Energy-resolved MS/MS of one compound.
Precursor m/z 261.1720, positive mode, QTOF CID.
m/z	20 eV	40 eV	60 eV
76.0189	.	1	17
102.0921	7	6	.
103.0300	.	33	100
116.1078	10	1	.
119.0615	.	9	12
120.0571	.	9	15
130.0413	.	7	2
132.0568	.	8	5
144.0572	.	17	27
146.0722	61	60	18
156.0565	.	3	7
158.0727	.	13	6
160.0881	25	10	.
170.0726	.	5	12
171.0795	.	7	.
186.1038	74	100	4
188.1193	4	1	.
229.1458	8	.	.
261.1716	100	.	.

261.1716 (C14H21N4O+) rules the low-energy spectrum, and 103.0300 (C6H3N2+) rules the high-energy one.
Question: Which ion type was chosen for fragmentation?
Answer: [M+H]+
Question: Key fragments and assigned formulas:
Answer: 186.1038 C11H12N3+; 170.0726 C10H8N3+; 160.0881 C9H10N3+; 158.0727 C9H8N3+; 146.0722 C8H8N3+; 144.0572 C8H6N3+; 120.0571 C6H6N3+; 119.0615 C7H7N2+
Question: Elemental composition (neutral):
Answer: C14H20N4O
Question: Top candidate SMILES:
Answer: COCCN1CCN(c2ccc(C#N)cn2)CC1C
Question: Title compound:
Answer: 6-[4-(2-methoxyethyl)-3-methylpiperazin-1-yl]pyridine-3-carbonitrile
